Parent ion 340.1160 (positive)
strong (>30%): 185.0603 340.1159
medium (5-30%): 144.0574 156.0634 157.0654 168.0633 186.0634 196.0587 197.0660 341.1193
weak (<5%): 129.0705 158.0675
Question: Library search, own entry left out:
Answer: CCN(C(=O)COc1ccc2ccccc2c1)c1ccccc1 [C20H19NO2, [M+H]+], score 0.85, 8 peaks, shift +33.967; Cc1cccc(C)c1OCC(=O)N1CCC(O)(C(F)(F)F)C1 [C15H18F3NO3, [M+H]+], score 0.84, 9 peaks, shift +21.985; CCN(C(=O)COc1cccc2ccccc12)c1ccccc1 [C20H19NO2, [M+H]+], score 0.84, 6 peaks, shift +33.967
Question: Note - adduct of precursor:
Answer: [M+H]+
Question: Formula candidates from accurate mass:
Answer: C11H22Cl2F3N3O (-1.4 ppm), C17H16F3NO3 (+1.5 ppm), C15H18F5NS (+2.1 ppm), C12H20ClF2N5S (-2.6 ppm), C17H19F2NO2S (-5.1 ppm); 71 CHNOPSFCl formulas within 10 ppm
Question: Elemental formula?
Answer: C17H16F3NO3
Question: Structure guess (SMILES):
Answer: O=C(COc1ccc2ccccc2c1)N1CCC(O)(C(F)(F)F)C1
Question: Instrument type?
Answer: Bruker timsTOF Pro 2
Question: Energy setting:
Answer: 20 eV
Question: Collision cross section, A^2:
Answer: 179.1
